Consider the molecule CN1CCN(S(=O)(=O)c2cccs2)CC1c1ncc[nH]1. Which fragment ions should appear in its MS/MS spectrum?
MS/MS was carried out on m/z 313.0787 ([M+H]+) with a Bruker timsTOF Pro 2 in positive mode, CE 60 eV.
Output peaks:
tall [over 30%]	97.077 [C5H9N2+]
medium [5 to 30%]	82.053 [C4H6N2+]; 69.045 [C3H5N2+]; 96.069 [C5H8N2+]; 83.061 [C4H7N2+]; 81.046 [C4H5N2+]
short [up to 5%]	122.072 [C6H8N3+]; 95.061 [C5H7N2+]
Ion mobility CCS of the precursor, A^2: 162.5
